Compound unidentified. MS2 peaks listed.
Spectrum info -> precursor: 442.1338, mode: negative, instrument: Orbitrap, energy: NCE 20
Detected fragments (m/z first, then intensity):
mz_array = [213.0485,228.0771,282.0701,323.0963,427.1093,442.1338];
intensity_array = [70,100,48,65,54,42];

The [M-H]- assignment implies a neutral mass of 442.1338 + 1.0073 = 443.1411 Da.
Formula: C24H21N5O2S, -1.2 ppm, RDBE 17 (one of 111 candidates at 5 ppm).
Interpreting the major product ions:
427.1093 C23H17N5O2S-, loss of a methyl radical (CH3)
228.0771 C12H10N3O2-, loss of C12H10N2S
213.0485 C12H9N2S-, loss of C12H11N3O2
Pieces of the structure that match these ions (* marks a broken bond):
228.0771 *C(=O)Nc1c(C)n(C)n(-c2ccccc2)c1=O
213.0485 *c1cc2c(C)nn(-c3ccccc3)c2s1
Match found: C24H21N5O2S / Cc1nn(-c2ccccc2)c2sc(C(=O)Nc3c(C)n(C)n(-c4ccccc4)c3=O)cc12
